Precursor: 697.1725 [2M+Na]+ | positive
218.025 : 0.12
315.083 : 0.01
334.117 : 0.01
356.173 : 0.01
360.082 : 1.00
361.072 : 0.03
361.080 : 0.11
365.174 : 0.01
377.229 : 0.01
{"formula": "C15H19N3O2S2", "smiles": "CCc1nc(NC(=O)CCCNC(=O)c2ccsc2)sc1C", "instrument": "Bruker timsTOF Pro 2", "collision_energy": "40 eV", "ccs": "255.4"}
